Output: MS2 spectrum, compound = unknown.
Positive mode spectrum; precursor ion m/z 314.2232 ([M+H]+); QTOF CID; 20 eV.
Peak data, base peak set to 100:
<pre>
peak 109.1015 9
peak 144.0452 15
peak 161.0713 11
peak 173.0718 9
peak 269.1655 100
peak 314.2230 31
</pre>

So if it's [M+H]+, the molecule itself is 314.2232 - 1.0073 = 313.2159 Da.
Mass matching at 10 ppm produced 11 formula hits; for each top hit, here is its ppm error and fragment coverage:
C11H29ClFN7 +0.7 ppm, 86%
C19H27N3O +1.6 ppm, 100%
C16H28FN3O2 -2.0 ppm, 76%
C14H27F4N3 +5.8 ppm, 77%
C12H24FN9 +6.6 ppm, 76%
Chosen: C19H27N3O. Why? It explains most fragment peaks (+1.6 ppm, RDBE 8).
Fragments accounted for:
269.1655 C17H21N2O+, loss of dimethylamine or ethylamine (C2H7N)
173.0718 C10H9N2O+, loss of C9H19N
161.0713 C9H9N2O+, loss of C10H19N
144.0452 C9H6NO+, loss of C10H22N2
109.1015 C8H13+, loss of C11H15N3O
The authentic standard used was 3-(cyanomethyl)-N-{[1-(dimethylamino)cycloheptyl]methyl}benzamide, C19H27N3O, SMILES CN(C)C1(CNC(=O)c2cccc(CC#N)c2)CCCCCC1.
